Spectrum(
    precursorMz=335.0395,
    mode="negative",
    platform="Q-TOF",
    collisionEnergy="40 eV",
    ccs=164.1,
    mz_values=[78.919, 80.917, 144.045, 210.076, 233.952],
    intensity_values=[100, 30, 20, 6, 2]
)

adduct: [M-H]-
precursor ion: C15H16BrN2O2-
formula: C15H17BrN2O2
rdbe: 8
smiles: O=C(Cc1c[nH]c2cccc(Br)c12)N(CCO)C1CC1
name: 2-(4-bromo-1H-indol-3-yl)-N-cyclopropyl-N-(2-hydroxyethyl)acetamide
